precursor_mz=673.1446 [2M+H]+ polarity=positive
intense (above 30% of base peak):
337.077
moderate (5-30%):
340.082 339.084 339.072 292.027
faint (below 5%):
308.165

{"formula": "C16H17ClN2O2S", "instrument": "Bruker timsTOF Pro 2", "collision_energy": "stepped 20/40/60 eV", "ccs": "233.6"}
